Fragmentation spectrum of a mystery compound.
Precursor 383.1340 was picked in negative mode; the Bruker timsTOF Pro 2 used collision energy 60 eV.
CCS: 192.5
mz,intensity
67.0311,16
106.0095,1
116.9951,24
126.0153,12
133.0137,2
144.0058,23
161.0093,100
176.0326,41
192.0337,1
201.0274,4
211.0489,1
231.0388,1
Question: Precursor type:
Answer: [M-H]-
Question: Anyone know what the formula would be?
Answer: C17H19F3N4O3
Question: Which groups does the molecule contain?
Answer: amide; alcohol; methoxy; pyridine; imidazole; trifluoromethyl
Question: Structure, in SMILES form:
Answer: N(C(=O)c1cnc(OC)c(C(F)(F)F)c1)C1CC(Cn2ccnc2)CC1O
